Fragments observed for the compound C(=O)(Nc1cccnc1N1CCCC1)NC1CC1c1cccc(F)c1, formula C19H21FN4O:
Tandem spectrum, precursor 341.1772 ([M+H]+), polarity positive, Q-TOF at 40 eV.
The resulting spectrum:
Big peaks [>30%]	148.0509, 162.1029, 164.1185, 190.0977
Mid-size peaks [5-30%]	120.0561, 122.0717, 135.0607, 136.0509, 188.0822
Small peaks [<5%]	93.0452, 110.0717, 115.0546
